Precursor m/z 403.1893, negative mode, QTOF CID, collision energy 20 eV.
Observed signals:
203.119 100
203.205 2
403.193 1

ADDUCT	[M-H]-
CANDIDATE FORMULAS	C22H24N6O2 (+1.2 ppm), C27H29FS (-2.0 ppm), C22H29FN2O2S (+7.9 ppm), C23H29FO5 (-8.2 ppm); 108 CHNOPSFCl formulas within 10 ppm
FORMULA	C22H24N6O2
FRAGMENTS	203.119 C12H15N2O-
SMILES	O=C(Nc1ccccc1)C1CCCN(C(=O)NCc2ccnc(-n3cccn3)c2)C1
